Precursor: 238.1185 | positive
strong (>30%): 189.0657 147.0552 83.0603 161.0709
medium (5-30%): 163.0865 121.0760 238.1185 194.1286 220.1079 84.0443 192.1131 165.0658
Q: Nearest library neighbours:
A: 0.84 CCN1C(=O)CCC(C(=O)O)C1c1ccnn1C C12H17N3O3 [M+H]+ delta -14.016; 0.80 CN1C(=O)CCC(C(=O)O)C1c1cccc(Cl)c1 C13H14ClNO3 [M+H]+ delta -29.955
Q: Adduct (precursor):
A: [M+H]+
Q: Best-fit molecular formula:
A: C11H15N3O3
Q: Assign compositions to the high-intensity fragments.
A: 189.0657 C10H9N2O2+; 147.0552 C8H7N2O+; 83.0603 C4H7N2+
Q: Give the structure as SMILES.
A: CN1C(=O)CCC(C(=O)O)C1c1ccnn1C
Q: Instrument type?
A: Orbitrap ID-X
Q: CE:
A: NCE 30%
